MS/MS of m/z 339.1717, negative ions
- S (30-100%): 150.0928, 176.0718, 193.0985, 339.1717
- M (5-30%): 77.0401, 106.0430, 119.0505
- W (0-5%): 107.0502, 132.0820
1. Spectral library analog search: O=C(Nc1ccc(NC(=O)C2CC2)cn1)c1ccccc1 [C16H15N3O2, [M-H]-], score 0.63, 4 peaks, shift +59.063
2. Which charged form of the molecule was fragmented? [M-H]-
3. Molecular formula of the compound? C20H24N2O3
4. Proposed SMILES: c1(C2OCCC2NC(=O)NCCCc2ccc(O)cc2)ccccc1
5. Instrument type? Bruker timsTOF Pro 2
6. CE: stepped 20/40/60 eV
7. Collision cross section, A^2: 182.9
